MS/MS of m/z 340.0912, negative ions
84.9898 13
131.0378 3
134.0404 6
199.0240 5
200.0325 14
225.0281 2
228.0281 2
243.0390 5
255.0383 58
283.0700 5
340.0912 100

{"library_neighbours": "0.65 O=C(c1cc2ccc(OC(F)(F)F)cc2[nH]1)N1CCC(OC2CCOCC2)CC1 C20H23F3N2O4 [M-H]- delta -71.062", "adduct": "[M-H]-", "formula": "C15H14F3N3O3", "fragments": "283.0700 C13H10F3N2O2-, 255.0383 C11H6F3N2O2-, 243.0390 C10H6F3N2O2-, 200.0325 C9H5F3NO-, 84.9898 CF3O-", "smiles": "CNC(=O)C1CN(C(=O)c2cc3ccc(OC(F)(F)F)cc3[nH]2)C1", "name": "N-methyl-1-[6-(trifluoromethoxy)-1H-indole-2-carbonyl]azetidine-3-carboxamide", "instrument": "Bruker timsTOF Pro 2", "collision_energy": "stepped 20/40/60 eV", "ccs": "184.4"}
